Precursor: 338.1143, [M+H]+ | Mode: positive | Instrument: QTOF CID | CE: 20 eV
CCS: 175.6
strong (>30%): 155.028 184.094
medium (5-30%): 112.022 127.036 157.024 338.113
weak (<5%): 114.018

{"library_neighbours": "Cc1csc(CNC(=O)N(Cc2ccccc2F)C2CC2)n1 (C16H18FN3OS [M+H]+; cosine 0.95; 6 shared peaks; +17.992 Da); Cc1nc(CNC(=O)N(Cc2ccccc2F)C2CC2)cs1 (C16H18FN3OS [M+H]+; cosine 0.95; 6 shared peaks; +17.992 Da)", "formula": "C16H17F2N3OS", "fragments": "184.094 C10H12F2N+; 155.028 C6H7N2OS+; 127.036 C7H5F2+; 112.022 C5H6NS+", "smiles": "Cc1cnc(CNC(=O)N(Cc2ccc(F)cc2F)C2CC2)s1"}
